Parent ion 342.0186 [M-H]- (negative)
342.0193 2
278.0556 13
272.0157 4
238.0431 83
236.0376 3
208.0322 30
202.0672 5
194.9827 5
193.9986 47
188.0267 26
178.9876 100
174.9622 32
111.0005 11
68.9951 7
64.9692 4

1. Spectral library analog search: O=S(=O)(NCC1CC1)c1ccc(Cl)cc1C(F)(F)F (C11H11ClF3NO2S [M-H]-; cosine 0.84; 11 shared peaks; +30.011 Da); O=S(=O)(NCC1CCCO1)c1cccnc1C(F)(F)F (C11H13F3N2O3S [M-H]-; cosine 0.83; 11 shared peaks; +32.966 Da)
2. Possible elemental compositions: C12H13ClF3NO3S (+0.6 ppm), C18H6ClN5O (-0.6 ppm), C15H9N3O5S (-1.2 ppm), C14H14ClNO5S (-6.5 ppm), C12H19Cl2NO2S2 (+7.1 ppm); 114 CHNOPSFCl formulas within 10 ppm
3. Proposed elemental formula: C12H13ClF3NO3S
4. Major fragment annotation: 272.0157 C11H11ClNO3S-; 178.9876 C7H3ClF3-; 174.9622 C6H4ClO2S-; 111.0005 C6H4Cl-; 68.9951 CF3-
5. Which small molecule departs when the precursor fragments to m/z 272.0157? CHF3
6. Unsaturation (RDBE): 5
7. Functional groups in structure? sulfonamide; benzene ring; trifluoromethyl; aryl chloride
8. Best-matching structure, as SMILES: C1(CNS(=O)(=O)c2ccc(Cl)cc2C(F)(F)F)CCOC1
9. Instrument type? Bruker timsTOF Pro 2
10. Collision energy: 40 eV
11. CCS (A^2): 167.5
